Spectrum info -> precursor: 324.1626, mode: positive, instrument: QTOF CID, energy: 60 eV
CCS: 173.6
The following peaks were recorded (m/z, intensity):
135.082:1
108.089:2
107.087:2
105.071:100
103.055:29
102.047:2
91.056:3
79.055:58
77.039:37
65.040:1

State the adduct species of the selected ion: [M+H]+
Give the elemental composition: C17H25NO3S
Give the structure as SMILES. COc1ccc(C)cc1CS(=O)C(C)C(=O)NC1CCCC1
